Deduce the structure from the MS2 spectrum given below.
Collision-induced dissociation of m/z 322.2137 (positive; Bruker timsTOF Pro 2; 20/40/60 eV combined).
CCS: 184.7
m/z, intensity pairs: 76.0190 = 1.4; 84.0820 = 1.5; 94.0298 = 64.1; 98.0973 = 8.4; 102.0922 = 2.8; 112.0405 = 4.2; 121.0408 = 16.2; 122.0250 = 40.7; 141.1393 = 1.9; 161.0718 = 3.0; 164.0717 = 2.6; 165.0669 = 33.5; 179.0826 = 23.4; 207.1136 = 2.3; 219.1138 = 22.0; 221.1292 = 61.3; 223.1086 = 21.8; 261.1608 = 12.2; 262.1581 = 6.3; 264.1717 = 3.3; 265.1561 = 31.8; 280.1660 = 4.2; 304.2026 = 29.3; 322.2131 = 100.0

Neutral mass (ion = [M+H]+): 322.2137 - 1.0073 = 321.2064 Da.
Searched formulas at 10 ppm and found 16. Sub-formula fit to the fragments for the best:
C15H32NO4P -1.5 ppm, 71%
C17H27N3O3 +3.7 ppm, 100%
C12H28ClN7O +6.3 ppm, 79%
Fragments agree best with C17H27N3O3, which has 6 rings plus double bonds and a +3.7 ppm error.
Interpretation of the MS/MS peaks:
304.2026 C17H26N3O2+, loss of water (H2O)
265.1561 C14H21N2O3+, loss of C3H7N
221.1292 C12H17N2O2+, loss of C5H11NO
219.1138 C12H15N2O2+, loss of C5H13NO
179.0826 C9H11N2O2+, loss of C8H17NO
165.0669 C8H9N2O2+, loss of C9H19NO
122.0250 C6H4NO2+, loss of C11H24N2O
121.0408 C6H5N2O+, loss of C11H23NO2
94.0298 C5H4NO+, loss of C12H24N2O2
Assigned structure CC(C)Oc1ccc(C(=O)N2CC(C)N(CCO)C(C)C2)nc1; molecular formula C17H27N3O3.
